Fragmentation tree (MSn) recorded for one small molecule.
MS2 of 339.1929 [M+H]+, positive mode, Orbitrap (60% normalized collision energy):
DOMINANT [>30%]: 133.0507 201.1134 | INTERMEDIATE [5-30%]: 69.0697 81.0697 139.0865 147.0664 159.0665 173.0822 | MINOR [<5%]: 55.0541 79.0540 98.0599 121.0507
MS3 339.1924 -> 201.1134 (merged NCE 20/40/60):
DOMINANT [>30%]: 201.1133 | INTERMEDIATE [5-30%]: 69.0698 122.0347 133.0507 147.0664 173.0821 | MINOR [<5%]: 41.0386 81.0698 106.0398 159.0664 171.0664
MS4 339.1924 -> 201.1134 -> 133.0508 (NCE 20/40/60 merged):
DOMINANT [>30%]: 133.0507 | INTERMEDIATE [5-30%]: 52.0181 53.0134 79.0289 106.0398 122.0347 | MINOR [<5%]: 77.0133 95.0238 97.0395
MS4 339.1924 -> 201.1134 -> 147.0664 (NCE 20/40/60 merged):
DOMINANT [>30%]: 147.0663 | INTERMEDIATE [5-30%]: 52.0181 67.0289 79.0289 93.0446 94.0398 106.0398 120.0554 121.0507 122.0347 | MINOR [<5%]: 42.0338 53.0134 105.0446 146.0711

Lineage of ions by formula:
C18H23N6O+ -(C7H10N2O)-> C11H13N4+ -(C5H8)-> C6H5N4+
C18H23N6O+ -(C7H10N2O)-> C11H13N4+ -(C4H6)-> C7H7N4+
Formula	C18H22N6O
Smiles	Cc1nc(C)c(C)c(OCC2CCN(c3nccc(C#N)n3)CC2)n1
